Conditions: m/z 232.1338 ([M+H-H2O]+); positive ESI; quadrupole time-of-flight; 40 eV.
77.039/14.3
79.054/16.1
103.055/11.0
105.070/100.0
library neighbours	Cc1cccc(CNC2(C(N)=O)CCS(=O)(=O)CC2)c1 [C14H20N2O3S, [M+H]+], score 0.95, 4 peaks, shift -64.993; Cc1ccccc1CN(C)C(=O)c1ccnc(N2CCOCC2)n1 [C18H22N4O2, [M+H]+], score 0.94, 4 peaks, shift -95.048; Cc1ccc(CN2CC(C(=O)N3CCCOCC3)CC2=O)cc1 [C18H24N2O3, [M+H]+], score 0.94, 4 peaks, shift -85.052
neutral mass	249.1365
candidate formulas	C14H19NO3 (+2.4 ppm), C12H21F2NS (+3.3 ppm), C12H16FN5 (-7.6 ppm), C7H16FN7O2 (+8.6 ppm); 8 CHNOPSFCl formulas within 10 ppm
formula	C14H19NO3
fragments	105.070 C8H9+; 103.055 C8H7+; 79.054 C6H7+; 77.039 C6H5+
smiles	CCCC(NC(=O)Cc1cccc(C)c1)C(=O)O
